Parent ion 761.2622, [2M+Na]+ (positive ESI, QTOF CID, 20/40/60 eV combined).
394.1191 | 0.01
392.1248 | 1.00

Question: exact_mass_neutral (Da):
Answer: 369.1358
Question: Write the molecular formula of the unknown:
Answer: C16H23N3O5S
Question: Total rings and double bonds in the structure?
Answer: 7
